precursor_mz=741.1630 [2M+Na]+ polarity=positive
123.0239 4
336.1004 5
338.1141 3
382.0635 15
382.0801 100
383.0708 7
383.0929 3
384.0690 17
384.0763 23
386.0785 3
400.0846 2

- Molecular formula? C15H19ClFN3O2S
- Which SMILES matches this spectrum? CCN(C)S(=O)(=O)c1c(C)nn(Cc2cc(F)ccc2Cl)c1C
- Instrument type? Bruker timsTOF Pro 2
- Which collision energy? 40 eV
- CCS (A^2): 262.1
